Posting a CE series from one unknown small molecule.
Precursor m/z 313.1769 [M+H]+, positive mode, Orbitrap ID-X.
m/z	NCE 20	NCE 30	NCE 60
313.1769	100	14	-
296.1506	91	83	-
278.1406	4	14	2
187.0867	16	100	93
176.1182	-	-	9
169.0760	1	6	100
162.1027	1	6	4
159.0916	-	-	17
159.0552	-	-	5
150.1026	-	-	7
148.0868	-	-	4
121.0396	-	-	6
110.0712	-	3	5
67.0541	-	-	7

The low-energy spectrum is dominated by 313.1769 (C16H21N6O+), the high-energy spectrum by 169.0760 (C11H9N2+).
Question: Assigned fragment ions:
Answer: 296.1506 C16H18N5O+, 278.1406 C16H16N5+, 187.0867 C11H11N2O+, 169.0760 C11H9N2+, 159.0916 C10H11N2+
Question: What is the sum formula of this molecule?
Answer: C16H20N6O
Question: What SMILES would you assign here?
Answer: NC(=O)c1cnccc1N1CCC(c2nnc3n2CCC3)CC1
